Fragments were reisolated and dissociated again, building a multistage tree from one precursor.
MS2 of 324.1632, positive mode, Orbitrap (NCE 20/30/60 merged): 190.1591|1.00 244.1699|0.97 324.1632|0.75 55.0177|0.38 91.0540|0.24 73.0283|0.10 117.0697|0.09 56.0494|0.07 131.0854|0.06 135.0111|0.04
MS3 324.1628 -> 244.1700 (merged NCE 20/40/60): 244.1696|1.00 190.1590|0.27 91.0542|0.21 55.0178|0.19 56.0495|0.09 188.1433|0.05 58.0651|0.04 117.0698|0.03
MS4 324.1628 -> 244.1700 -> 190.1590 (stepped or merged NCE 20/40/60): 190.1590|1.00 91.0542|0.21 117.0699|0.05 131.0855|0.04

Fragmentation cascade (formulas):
C17H26NO3S+ -(CH4O2S)-> C16H22NO+ -(C3H2O)-> C13H20N+
{"adduct": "[M+H]+", "formula": "C17H25NO3S", "smiles": "CS(=O)(=O)CCC(=O)N1CCC(CCc2ccccc2)CC1"}
